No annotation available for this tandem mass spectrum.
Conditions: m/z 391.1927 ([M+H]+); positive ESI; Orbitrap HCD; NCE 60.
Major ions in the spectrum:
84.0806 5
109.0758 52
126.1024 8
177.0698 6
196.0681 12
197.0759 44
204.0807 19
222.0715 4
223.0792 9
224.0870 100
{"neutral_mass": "390.1856", "fragments": "224.0870 C15H11FN+, 223.0792 C15H10FN+, 222.0715 C15H9FN+, 204.0807 C15H10N+, 177.0698 C14H9+, 126.1024 C6H12N3+, 109.0758 C6H9N2+, 84.0806 C5H10N+", "formula": "C23H23FN4O", "smiles": "Cn1cc(CCNC(=O)CCc2c(-c3ccccc3)[nH]c3ccc(F)cc23)cn1"}
